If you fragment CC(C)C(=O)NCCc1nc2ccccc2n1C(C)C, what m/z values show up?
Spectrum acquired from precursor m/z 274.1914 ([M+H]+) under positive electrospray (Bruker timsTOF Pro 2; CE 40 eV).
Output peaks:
187.1234 : 11 <C12H15N2+>,
162.1029 : 3 <C9H12N3+>,
145.0764 : 100 <C9H9N2+>,
133.0762 : 7 <C8H9N2+>,
92.0496 : 2
CCS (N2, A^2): 166.9
